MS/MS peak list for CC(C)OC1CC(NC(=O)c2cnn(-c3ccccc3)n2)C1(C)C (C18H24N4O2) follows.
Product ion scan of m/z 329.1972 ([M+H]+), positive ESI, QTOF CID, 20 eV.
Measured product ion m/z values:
Peak m/z:
329.1982 287.1508 269.1402 251.1302 226.1344 213.0783 201.0778 189.0780 172.0512 99.0814 81.0710
Height:
25 38 100 4 4 2 6 14 51 7 18
CCS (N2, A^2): 185.7
